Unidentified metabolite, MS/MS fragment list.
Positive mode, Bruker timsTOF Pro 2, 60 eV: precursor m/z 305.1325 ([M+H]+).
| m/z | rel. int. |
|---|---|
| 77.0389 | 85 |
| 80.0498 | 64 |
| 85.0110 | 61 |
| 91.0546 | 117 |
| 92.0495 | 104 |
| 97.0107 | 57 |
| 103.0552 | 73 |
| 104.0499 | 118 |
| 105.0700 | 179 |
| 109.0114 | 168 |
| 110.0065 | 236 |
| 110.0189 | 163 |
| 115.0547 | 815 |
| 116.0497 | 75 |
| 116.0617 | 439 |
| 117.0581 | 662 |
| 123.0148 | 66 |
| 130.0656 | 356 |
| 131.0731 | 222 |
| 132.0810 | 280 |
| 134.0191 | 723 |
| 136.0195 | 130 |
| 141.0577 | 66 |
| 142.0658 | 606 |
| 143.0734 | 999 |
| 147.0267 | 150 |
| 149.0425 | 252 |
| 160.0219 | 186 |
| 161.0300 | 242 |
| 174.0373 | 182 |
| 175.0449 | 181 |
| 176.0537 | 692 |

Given [M+H]+, one obtains M = 305.1325 - 1.0073 = 304.1252 Da.
Entry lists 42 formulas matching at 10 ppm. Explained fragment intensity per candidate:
C7H22FN6O2PS +1.9 ppm, 73%
C16H20N2O2S +2.2 ppm, 99%
C9H17FN8OS +7.3 ppm, 98%
Fragments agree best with C16H20N2O2S, which has 8 rings plus double bonds and a +2.2 ppm error.
Sub-formulas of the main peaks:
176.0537 C10H10NS+, loss of C6H11NO2
175.0449 C10H9NS+, loss of C6H12NO2
174.0373 C10H8NS+, loss of C6H13NO2
161.0300 C9H7NS+, loss of C7H14NO2
160.0219 C9H6NS+, loss of C7H15NO2
110.0189 C6H6S+, loss of C10H15N2O2
109.0114 C6H5S+, loss of C10H16N2O2
The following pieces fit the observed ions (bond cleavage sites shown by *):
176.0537 *c1c(-n2cccc2)sc(C)c1C
175.0449 *c1c(-n2cccc2)sc(C)c1C
174.0373 *c1c(-n2cccc2)sc(C)c1C
110.0189 *c1sc(C)c(C)c1*
So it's Cc1sc(-n2cccc2)c(C(=O)NC2CCOCC2)c1C, which fits C16H20N2O2S.
